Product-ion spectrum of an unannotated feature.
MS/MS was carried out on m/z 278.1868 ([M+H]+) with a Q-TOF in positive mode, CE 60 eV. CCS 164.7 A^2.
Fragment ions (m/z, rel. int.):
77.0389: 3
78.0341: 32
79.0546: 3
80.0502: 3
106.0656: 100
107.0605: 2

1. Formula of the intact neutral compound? C15H23N3O2
2. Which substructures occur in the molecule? amide, pyridine
3. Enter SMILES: CC(NC(=O)C(C)(C)C)C(=O)NC(C)c1ccccn1
